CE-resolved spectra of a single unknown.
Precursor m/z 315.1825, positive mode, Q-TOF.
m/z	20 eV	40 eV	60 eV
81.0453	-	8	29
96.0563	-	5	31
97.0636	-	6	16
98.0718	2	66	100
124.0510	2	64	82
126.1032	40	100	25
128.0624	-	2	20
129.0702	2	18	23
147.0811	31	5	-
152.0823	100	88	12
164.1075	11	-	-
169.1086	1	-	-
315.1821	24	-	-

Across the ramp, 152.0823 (C7H10N3O+) is the base peak at the low end and 98.0718 (C4H8N3+) at the high end.
- Name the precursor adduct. [M+H]+
- Peak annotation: 164.1075 C10H14NO+, 152.0823 C7H10N3O+, 147.0811 C10H11O+, 129.0702 C10H9+, 128.0624 C10H8+, 126.1032 C6H12N3+, 124.0510 C5H6N3O+, 98.0718 C4H8N3+
- Best-fit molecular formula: C17H22N4O2
- Structure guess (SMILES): CCn1ncc(C)c1NC(=O)NC1c2ccccc2CCC1O
